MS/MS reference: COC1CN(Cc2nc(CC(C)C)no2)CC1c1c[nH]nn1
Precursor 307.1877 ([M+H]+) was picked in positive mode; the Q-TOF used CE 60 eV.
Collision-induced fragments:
Product m/z | Height | annotation
65.0388 | 12 | C5H5+
67.0549 | 7 | C5H7+
68.0501 | 8 | C4H6N+
77.0391 | 11 | 
78.0342 | 9 | C5H4N+
80.0497 | 54 | C5H6N+
81.0578 | 8 | C5H7N+
82.0403 | 6 | C3H4N3+
82.0651 | 8 | C5H8N+
86.0600 | 9 | C4H8NO+
92.0502 | 37 | C6H6N+
93.0575 | 29 | C6H7N+
94.0654 | 36 | C6H8N+
95.0614 | 8 | C5H7N2+
107.0614 | 10 | C6H7N2+
109.0529 | 7 | C4H5N4+
109.0773 | 6 | C6H9N2+
121.0768 | 100 | C7H9N2+
149.0832 | 19 | C7H9N4+
181.1081 | 13 | 
